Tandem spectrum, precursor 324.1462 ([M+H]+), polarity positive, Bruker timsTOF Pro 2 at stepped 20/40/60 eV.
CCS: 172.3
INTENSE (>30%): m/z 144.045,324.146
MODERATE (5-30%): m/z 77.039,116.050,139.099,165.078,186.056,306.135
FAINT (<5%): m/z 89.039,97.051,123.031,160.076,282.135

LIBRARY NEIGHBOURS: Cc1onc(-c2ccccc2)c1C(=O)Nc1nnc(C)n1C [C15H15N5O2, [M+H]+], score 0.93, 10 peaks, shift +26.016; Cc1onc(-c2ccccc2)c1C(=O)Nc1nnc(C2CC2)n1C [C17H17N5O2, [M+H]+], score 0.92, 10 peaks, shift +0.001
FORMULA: C17H17N5O2
FRAGMENTS: 144.045 C9H6NO+, 139.099 C6H11N4+, 77.039 C6H5+
GROUPS: amide; benzene ring
NAME: 5-methyl-3-phenyl-N-{5H,6H,7H,8H-[1,2,4]triazolo[4,3-a]pyridin-3-yl}-1,2-oxazole-4-carboxamide
SMILES: Cc1onc(-c2ccccc2)c1C(=O)Nc1nnc2n1CCCC2
